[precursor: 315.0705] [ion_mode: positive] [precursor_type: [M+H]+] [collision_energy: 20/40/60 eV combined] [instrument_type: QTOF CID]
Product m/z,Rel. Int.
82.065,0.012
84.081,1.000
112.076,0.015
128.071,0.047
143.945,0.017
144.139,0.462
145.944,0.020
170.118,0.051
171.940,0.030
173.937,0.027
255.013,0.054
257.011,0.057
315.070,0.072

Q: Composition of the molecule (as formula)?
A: C13H19BrN2O2
Q: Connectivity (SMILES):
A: CCCOC1CCCN(C(=O)c2cc(Br)c[nH]2)C1
Q: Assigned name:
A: 1-(4-bromo-1H-pyrrole-2-carbonyl)-3-propoxypiperidine
